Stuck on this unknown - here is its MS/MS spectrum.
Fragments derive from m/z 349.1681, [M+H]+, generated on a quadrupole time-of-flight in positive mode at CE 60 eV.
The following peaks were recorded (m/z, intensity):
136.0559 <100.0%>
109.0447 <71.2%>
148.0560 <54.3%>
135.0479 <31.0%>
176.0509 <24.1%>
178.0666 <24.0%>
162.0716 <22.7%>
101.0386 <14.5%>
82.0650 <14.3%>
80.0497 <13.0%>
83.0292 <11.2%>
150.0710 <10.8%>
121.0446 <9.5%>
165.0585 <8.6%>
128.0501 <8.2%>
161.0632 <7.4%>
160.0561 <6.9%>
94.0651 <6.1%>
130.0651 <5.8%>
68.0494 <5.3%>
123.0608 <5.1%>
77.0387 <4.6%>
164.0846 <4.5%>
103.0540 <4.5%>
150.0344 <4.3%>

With [M+H]+ as the ion type, we get M = 349.1681 - 1.0073 = 348.1608.
At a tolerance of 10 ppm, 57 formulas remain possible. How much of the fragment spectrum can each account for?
C10H21FN10OS +1.1 ppm, 93%
C17H21FN4O3 +3.0 ppm, 100%
C15H18F2N8 -4.1 ppm, 87%
C17H21F5N2 -4.8 ppm, 83%
C11H22FN8O2P +6.0 ppm, 92%
Fragment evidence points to C17H21FN4O3; deviation +3.0 ppm, 9 rings plus double bonds.
Sub-formulas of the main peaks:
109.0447 C7H6F+, loss of C10H16N4O3; fluorobenzyl
94.0651 C6H8N+, loss of C11H14FN3O3
82.0650 C5H8N+, loss of C12H14FN3O3
80.0497 C5H6N+, loss of C12H16FN3O3
77.0387 C6H5+, loss of C11H17FN4O3; phenyl
68.0494 C4H6N+, loss of C13H16FN3O3
Taken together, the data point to COCC1CC(OC)CN1C(=O)c1cn(-c2cc(C)cc(F)c2)nn1 (C17H21FN4O3).
